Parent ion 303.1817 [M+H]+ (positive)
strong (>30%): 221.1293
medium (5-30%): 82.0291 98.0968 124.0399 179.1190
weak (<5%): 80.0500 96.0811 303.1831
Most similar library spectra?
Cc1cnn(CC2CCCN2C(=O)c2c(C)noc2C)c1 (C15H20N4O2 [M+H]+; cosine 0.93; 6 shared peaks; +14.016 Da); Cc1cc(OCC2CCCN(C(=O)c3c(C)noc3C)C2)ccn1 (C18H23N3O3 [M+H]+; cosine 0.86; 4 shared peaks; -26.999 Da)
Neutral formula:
C16H22N4O2
Main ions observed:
221.1293 C12H17N2O2+, 179.1190 C10H15N2O+, 82.0291 C4H4NO+
What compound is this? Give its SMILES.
Cc1cnn(CC2CCCCN2C(=O)c2c(C)noc2C)c1
Instrument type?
Bruker timsTOF Pro 2
Which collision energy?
stepped 20/40/60 eV
Collision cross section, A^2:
171.4
